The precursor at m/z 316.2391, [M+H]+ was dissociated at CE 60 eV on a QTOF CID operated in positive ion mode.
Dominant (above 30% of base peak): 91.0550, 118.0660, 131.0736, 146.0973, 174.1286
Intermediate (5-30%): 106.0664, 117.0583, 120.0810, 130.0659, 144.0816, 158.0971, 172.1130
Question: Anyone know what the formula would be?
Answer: C19H29N3O
Question: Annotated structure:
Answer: C1CCCC1NC(=O)N(C)Cc1ccccc1N1CCCCC1
